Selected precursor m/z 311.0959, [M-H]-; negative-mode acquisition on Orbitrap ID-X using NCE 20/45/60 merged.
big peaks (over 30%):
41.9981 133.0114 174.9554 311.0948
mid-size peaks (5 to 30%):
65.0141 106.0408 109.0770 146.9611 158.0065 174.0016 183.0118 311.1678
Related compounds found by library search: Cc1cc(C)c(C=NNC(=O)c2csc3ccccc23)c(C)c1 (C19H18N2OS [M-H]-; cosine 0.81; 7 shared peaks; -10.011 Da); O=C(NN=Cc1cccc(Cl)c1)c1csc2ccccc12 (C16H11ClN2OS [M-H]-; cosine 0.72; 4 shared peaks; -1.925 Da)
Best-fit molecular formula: C16H16N4OS
Any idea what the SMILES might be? CCn1ncc(C=NNC(=O)c2csc3ccccc23)c1C
